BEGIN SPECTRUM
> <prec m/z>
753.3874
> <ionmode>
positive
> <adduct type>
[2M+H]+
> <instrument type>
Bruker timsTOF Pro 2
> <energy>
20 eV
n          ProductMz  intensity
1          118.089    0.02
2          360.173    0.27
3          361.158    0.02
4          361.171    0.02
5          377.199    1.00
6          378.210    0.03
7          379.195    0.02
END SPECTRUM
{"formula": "C22H24N4O2", "precursor_ion": "C44H49N8O4+", "fragments": "377.199 C22H25N4O2+", "rdbe": "13"}
